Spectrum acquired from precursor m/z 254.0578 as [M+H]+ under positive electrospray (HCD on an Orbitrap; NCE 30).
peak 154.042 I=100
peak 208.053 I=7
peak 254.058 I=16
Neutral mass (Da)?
253.0506
Which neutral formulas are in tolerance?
C12H12ClNO3 (-0.2 ppm), C7H9F2N3O5 (-2.0 ppm), C8H10F3N3OS (+3.4 ppm), C13H7F4N (-3.7 ppm); 14 CHNOPSFCl formulas within 5 ppm
Top-ranked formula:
C12H12ClNO3
Note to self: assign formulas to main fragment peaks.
208.053 C11H11ClNO+, 154.042 C8H9ClN+
Q: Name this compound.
1-(5-chloro-2-methylphenyl)-5-oxopyrrolidine-3-carboxylic acid
Canonical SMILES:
Cc1ccc(Cl)cc1N1CC(C(=O)O)CC1=O
